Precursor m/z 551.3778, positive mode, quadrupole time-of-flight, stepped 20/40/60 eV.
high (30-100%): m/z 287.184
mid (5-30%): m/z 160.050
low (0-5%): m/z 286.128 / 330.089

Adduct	[2M+Na]+
Formula	C14H24N4O
Fragments	287.184 C14H24N4NaO+, 160.050 C8H6N3O+
Groups	urea; pyrazole
Smiles	CC(C)N(CC1CCC1)C(=O)NCCn1cccn1
Name	3-(cyclobutylmethyl)-3-(propan-2-yl)-1-[2-(1H-pyrazol-1-yl)ethyl]urea
